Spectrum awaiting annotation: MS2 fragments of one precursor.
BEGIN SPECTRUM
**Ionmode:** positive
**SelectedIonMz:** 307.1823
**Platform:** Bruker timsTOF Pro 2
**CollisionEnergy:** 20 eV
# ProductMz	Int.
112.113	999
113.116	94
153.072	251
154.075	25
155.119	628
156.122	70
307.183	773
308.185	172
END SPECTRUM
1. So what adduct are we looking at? [M+H-H2O]+
2. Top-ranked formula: C17H25FN2O3
3. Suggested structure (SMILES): O(C)c1cc(C(C)NC(=O)N2CCCC2C(C)(C)O)ccc1F
4. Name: N-[1-(4-fluoro-3-methoxyphenyl)ethyl]-2-(2-hydroxypropan-2-yl)pyrrolidine-1-carboxamide
